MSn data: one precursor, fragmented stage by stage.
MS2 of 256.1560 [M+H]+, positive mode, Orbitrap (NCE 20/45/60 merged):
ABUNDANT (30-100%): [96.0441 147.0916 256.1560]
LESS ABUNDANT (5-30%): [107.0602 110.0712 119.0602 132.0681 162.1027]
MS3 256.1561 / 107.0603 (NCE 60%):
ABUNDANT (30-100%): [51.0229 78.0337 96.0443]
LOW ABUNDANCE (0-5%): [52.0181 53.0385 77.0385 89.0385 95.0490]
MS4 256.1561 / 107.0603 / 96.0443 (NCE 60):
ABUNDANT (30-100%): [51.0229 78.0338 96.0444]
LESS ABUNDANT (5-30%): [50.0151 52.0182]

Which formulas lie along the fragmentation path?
C14H18N5+, minus C8H11N3 gives C6H7N2+
Question: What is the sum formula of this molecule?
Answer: C14H17N5
Question: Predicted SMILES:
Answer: Cc1cc(NC2CCN(c3ccccn3)C2)ncn1
